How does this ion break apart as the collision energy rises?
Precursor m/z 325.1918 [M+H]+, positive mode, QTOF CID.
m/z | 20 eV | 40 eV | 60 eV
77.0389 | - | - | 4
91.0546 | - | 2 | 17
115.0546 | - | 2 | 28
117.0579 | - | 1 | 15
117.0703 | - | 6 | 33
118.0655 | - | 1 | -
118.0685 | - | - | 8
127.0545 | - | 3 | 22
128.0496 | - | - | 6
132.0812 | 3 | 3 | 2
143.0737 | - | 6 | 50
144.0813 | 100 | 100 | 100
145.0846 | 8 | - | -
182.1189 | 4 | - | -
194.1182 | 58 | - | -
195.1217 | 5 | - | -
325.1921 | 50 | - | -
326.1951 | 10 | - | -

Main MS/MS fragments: 194.1182 C11H16NO2+; 144.0813 C10H10N+; 143.0737 C10H9N+; 127.0545 C10H7+; 117.0703 C9H9+; 117.0579 C8H7N+; 115.0546 C9H7+; 91.0546 C7H7+
What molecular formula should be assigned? C20H24N2O2
Give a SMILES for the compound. Cc1ccc(OCC(O)CNCCc2c[nH]c3ccccc23)cc1
